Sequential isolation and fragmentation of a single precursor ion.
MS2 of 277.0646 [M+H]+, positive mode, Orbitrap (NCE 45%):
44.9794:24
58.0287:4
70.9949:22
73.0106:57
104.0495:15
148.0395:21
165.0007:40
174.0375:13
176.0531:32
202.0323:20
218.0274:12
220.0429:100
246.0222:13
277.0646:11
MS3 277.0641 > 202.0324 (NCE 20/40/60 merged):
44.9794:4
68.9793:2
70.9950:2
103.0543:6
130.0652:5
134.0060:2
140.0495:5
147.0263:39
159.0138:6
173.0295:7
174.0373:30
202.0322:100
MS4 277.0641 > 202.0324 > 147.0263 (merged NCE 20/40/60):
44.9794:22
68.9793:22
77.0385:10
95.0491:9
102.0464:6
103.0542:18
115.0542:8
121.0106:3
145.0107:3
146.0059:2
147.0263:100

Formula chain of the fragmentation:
C13H13N2O3S+ -(C2H5NO2)-> C11H8NOS+ -(C2HNO)-> C9H7S+
Formula: C13H12N2O3S
Smiles: CNC(=O)c1sc(-c2cccc(C(=O)O)c2)nc1C
